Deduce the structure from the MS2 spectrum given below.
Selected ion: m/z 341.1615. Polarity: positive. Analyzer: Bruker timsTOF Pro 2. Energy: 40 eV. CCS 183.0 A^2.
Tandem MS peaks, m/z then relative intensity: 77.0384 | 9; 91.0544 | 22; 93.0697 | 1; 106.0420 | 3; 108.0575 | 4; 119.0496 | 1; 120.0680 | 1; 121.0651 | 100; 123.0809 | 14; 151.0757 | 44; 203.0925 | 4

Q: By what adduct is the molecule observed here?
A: [M+H]+
Q: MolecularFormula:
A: C18H20N4O3
Q: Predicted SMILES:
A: COc1ccc(OC)c(CN(C)c2cc(-c3nc(C)no3)ccn2)c1
